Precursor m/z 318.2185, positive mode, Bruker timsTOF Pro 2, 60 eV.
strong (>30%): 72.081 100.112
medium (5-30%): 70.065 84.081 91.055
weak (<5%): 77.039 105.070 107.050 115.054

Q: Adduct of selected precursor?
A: [M+H]+
Q: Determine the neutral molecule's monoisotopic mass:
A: 317.2103
Q: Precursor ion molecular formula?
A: C18H28N3O2+
Q: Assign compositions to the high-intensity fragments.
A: 115.054 C9H7+; 105.070 C8H9+; 100.112 C6H14N+; 91.055 C7H7+; 84.081 C5H10N+; 72.081 C4H10N+; 70.065 C4H8N+
Q: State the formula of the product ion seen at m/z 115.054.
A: C9H7+
Q: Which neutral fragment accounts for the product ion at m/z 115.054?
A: C9H21N3O2
Q: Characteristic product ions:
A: 91.055 = benzyl/tropylium, 77.039 = phenyl
Q: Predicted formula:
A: C18H27N3O2
Q: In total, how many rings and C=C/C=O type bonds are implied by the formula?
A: 7
Q: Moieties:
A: tertiary amine; urea; benzene ring
Q: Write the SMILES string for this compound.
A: CCN(CC)CCOc1ccccc1CNC(=O)N1CC(=C)C1
